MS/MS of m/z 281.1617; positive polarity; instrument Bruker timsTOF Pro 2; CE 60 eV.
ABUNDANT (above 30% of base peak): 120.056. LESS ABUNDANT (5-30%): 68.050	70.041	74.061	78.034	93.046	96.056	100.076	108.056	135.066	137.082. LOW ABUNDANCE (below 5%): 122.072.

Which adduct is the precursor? [M+H]+. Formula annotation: C13H20N4O3. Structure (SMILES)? COC1CC(c2ncn[nH]2)N(C(=O)COCC2CC2)C1.
